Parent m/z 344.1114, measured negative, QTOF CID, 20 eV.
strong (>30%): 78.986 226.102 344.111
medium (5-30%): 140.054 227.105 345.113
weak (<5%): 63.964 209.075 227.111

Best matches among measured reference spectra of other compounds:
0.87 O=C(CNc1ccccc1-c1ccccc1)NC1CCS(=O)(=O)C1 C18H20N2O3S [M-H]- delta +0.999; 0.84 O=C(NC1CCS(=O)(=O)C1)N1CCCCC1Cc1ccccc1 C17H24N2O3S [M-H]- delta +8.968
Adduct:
[M-H]-
What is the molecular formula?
C14H23N3O3S2
In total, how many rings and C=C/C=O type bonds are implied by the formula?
5
Connectivity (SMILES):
CC(C)(C)c1csc(C(C)NC(=O)NC2CCS(=O)(=O)C2)n1
